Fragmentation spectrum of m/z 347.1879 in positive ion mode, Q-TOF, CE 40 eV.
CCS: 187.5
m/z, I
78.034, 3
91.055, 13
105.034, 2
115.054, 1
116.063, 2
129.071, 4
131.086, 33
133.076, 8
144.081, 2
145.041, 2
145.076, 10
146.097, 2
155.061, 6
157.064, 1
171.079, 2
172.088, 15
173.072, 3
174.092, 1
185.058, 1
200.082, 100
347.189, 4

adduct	[M+H]+
neutral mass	346.1794
precursor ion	C21H23N4O+
fragments	200.082 C11H10N3O+, 172.088 C10H10N3+, 131.086 C10H11+
diagnostic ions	91.055 = benzyl/tropylium
formula	C21H22N4O
rdbe	13
groups	amide; benzene ring; pyridine; pyrrolidine; pyrazole
smiles	CCc1c(C(=O)N2CCC(c3ccccc3)C2)cnn1-c1ccccn1
